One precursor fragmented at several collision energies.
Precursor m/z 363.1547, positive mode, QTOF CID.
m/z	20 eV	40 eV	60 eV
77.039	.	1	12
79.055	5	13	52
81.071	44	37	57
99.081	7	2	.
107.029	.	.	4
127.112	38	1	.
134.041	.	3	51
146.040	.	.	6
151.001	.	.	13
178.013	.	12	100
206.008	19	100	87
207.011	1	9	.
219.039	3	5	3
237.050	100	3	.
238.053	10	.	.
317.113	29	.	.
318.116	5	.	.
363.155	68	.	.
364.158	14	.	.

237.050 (C11H10FN2OS+) rules the low-energy spectrum, and 178.013 (C9H5FNS+) rules the high-energy one.
adduct	[M+H]+
fragments	317.113 C17H18FN2OS+, 237.050 C11H10FN2OS+, 206.008 C10H5FNOS+, 178.013 C9H5FNS+, 127.112 C8H15O+, 81.071 C6H9+, 79.055 C6H7+, 77.039 C6H5+
formula	C19H23FN2O2S
smiles	CCOC1CC(N(C)C(=O)c2csc(-c3ccccc3F)n2)C1(C)C
